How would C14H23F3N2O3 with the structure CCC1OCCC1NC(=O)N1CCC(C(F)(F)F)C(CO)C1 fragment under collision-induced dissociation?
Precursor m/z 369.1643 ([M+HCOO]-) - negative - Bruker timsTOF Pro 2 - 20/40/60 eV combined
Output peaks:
#Ion m/z	INTENSITY
92.0508	3
104.0510	3
112.0562	16
122.0609	6
124.0560	5
182.0797	5
273.1425	6
303.1532	75
323.1596	100
